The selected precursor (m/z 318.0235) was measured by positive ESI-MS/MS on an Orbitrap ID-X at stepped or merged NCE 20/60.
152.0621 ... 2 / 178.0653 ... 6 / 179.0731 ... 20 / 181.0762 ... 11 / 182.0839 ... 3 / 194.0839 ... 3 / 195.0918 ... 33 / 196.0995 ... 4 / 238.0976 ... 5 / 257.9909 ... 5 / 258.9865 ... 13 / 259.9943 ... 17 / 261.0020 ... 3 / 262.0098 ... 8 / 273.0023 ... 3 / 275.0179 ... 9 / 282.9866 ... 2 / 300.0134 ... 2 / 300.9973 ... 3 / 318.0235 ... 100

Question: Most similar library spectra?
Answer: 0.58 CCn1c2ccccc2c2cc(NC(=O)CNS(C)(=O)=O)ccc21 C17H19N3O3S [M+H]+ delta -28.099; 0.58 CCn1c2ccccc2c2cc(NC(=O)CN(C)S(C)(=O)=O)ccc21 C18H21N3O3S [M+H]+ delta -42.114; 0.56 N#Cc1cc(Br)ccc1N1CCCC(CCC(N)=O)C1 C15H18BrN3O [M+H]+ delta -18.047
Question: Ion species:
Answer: [M+H]+
Question: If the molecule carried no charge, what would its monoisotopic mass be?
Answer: 317.0164
Question: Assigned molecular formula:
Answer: C14H12BrN3O
Question: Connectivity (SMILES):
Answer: Nc1ncc(Br)cc1-c1ccc2c(c1)CCNC2=O
